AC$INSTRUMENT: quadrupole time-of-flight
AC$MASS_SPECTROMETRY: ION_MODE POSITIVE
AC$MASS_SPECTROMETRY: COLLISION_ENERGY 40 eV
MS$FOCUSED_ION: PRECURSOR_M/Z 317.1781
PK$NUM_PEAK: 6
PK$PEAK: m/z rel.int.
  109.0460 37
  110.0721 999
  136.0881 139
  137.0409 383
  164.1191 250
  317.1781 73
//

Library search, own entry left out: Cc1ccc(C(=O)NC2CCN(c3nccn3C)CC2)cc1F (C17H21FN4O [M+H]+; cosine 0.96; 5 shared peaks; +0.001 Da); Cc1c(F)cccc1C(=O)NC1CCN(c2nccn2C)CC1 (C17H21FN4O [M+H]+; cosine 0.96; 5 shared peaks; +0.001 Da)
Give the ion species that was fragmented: [M+H]+
Candidate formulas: C17H21FN4O (+2.8 ppm), C11H23F3N4O3 (-4.4 ppm), C16H25FO5 (+7.0 ppm); 24 CHNOPSFCl formulas within 10 ppm
Composition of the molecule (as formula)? C17H21FN4O
Characteristic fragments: 109.0460 = fluorobenzyl
What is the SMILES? Cc1cccc(C(=O)NC2CCN(c3nccn3C)CC2)c1F
